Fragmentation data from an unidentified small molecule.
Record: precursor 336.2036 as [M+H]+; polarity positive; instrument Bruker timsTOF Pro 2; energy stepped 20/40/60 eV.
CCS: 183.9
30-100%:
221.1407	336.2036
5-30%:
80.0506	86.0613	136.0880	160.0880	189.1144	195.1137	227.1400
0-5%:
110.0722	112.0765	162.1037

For [M+H]+ the neutral molecule weighs 336.2036 - 1.0073 = 335.1963.
For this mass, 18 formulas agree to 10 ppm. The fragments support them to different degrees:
C13H26FN5O4 -1.7 ppm, 100%
C16H25N5O3 +1.7 ppm, 100%
C14H30N3O4P -3.2 ppm, 100%
Tie-break: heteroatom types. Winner C16H25N5O3 (+1.7 ppm, RDBE 7); runner-up C13H26FN5O4 needs more element kinds.
Fragment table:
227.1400 C11H19N2O3+, loss of C5H7N3
221.1407 C11H17N4O+, loss of C5H9NO2
189.1144 C10H13N4+, loss of C6H13NO3
160.0880 C9H10N3+, loss of C7H16N2O3
136.0880 C7H10N3+, loss of C9H16N2O3
Answer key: 2-[(2S,4R)-2-(3-cyclopropyl-1H-1,2,4-triazol-5-yl)-4-methoxypyrrolidin-1-yl]-1-(morpholin-4-yl)ethan-1-one (C16H25N5O3); SMILES COC1CC(c2nc(C3CC3)n[nH]2)N(CC(=O)N2CCOCC2)C1
